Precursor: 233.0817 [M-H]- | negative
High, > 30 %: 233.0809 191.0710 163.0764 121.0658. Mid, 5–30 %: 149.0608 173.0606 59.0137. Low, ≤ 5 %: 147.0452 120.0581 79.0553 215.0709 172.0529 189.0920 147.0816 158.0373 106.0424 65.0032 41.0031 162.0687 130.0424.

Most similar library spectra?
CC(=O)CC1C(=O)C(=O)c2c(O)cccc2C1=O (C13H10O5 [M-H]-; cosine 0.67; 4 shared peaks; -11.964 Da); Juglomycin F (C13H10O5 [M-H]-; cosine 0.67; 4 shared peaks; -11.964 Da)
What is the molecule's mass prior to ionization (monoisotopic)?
234.0892
What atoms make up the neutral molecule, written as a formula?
C13H14O4
Determine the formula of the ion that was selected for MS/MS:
C13H13O4-
Predicted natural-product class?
Polyketides / Naphthalenes
Proposed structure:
CC(=O)c1c(O)cc2c(c1C)C(=O)CC(O)C2
Identify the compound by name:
GTRI-02
MS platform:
Orbitrap ID-X, MSn scans merged into one pseudo-MS2
Energy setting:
stepped or merged NCE 20/40/45/60
